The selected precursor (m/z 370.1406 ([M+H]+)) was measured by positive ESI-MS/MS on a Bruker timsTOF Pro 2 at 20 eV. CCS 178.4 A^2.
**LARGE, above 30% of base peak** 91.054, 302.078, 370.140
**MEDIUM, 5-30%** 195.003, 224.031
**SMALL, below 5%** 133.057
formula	C17H21F2N3O2S
smiles	CC(C1CC1)N(Cc1ccccc1)S(=O)(=O)c1cnn(CC(F)F)c1
